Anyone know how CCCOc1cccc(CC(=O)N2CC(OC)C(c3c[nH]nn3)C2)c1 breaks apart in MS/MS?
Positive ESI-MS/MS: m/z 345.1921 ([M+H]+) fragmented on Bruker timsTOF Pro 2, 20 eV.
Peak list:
345.1927	999	C18H25N4O3+
317.1877	35
285.1606	44
169.1090	834	C7H13N4O+
149.0966	113	C10H13O+
137.0826	52	C6H9N4+
124.0762	103	C7H10NO+
112.0762	105	C6H10NO+
109.0766	150
92.0498	22	C6H6N+
80.0500	41	C5H6N+
